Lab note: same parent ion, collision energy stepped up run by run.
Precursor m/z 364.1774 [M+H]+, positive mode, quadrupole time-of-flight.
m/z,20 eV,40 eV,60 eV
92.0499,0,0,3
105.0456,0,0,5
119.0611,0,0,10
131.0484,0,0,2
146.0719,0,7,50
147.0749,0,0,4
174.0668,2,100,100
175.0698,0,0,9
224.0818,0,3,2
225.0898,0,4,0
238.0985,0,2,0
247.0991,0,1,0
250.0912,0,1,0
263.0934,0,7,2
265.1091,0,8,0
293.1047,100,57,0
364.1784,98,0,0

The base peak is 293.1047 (C16H13N4O2+) when the collision energy is low and 174.0668 (C9H8N3O+) when it is high.
fragments: 293.1047 C16H13N4O2+, 174.0668 C9H8N3O+, 146.0719 C8H8N3+, 119.0611 C7H7N2+
formula: C20H21N5O2
smiles: Cc1nn(C)c2ncc(C(=O)Nc3cccc(C(=O)N4CCCC4)c3)cc12
